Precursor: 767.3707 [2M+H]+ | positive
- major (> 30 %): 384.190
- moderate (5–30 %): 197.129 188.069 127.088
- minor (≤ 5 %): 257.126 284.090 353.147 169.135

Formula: C19H24F3N3O2
Fragments: 384.190 C19H25F3N3O2+, 197.129 C10H17N2O2+, 127.088 C6H11N2O+
Smiles: O=C1CCC(C(=O)N2CCNC(C)C2)C(c2ccc(C(F)(F)F)cc2)N1C
Name: 1-methyl-5-(3-methylpiperazine-1-carbonyl)-6-[4-(trifluoromethyl)phenyl]piperidin-2-one
Instrument: Bruker timsTOF Pro 2
Collision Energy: stepped 20/40/60 eV
Ccs: 278.6
